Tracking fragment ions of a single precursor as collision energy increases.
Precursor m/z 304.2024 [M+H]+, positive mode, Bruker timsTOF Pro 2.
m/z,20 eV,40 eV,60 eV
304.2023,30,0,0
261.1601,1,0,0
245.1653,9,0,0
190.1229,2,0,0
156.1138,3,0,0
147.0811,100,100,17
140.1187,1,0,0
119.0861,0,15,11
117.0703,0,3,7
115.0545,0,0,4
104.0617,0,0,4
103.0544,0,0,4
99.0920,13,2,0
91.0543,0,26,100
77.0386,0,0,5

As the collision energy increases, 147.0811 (C10H11O+) gives way to 91.0543 (C7H7+) as the dominant ion.
- Determine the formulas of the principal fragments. 147.0811 C10H11O+; 119.0861 C9H11+; 99.0920 C5H11N2+; 91.0543 C7H7+
- What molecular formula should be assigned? C17H25N3O2
- Which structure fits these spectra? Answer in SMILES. c1cc(CCC)ccc1C(=O)N1CCN(CC(=O)NC)CC1
